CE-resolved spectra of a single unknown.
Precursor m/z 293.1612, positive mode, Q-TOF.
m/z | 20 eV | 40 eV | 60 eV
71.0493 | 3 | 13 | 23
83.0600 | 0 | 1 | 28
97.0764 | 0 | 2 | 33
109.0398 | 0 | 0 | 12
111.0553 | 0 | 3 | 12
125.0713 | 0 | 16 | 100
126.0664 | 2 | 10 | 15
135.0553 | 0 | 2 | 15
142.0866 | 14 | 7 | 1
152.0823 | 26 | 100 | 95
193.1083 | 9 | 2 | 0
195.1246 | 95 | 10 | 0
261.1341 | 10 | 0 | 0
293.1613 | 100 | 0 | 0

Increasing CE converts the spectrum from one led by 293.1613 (C14H21N4O3+) to one led by 125.0713 (C6H9N2O+).
Adduct	[M+H]+
Fragments	261.1341 C13H17N4O2+; 195.1246 C9H15N4O+; 152.0823 C7H10N3O+; 142.0866 C7H12NO2+; 135.0553 C7H7N2O+; 126.0664 C5H8N3O+; 125.0713 C6H9N2O+; 111.0553 C5H7N2O+
Formula	C14H20N4O3
Smiles	COC1CC1C(=O)N1CCN(c2nccn(C)c2=O)CC1
